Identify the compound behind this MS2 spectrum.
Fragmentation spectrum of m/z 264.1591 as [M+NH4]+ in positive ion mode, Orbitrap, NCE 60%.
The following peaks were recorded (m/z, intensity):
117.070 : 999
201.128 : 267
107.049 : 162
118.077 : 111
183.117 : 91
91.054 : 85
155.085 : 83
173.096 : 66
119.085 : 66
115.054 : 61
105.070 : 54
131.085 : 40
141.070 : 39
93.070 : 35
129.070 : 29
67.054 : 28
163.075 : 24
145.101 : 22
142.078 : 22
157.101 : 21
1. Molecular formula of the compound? C15H18O3
2. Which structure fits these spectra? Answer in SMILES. CC(C(=O)O)c1ccc(CC2CCCC2=O)cc1
3. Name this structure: Loxoprofen
